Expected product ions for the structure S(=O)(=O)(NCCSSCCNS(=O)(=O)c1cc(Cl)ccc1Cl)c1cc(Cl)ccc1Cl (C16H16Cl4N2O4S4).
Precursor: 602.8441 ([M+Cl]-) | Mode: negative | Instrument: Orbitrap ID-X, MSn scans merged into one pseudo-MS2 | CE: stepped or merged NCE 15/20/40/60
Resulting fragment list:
# M/Z	intensity	Ion
144.962	29	C6H3Cl2-
208.923	33
219.929	71
245.945	60	C8H5ClNO2S2-
281.922	100	C8H6Cl2NO2S2-
320.885	60
566.867	83	C16H15Cl4N2O4S4-
